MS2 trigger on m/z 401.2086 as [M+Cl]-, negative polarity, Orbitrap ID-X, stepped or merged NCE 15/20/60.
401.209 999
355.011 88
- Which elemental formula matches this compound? C21H34O5
